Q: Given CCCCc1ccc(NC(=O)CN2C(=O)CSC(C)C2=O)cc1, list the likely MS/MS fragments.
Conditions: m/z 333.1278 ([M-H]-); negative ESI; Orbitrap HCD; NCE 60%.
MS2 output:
41.9981 42
58.9956 3
72.9749 4
73.0113 11
86.9906 3
94.0295 6
96.0452 15
101.0064 13
109.0167 22
110.0245 100
116.0173 7
124.0401 46
148.1131 31
203.1192 13
205.1346 4
231.1144 6
